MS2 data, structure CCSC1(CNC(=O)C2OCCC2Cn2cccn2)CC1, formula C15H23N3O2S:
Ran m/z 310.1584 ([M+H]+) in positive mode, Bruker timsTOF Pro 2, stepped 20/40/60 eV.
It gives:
242.1216 100.0
115.0580 33.3
83.0497 32.0
179.0818 31.1
151.0869 27.8
310.1589 26.4
128.0709 22.0
81.0704 21.1
87.0268 10.7
79.0547 8.3
113.0423 2.8
75.0267 2.5
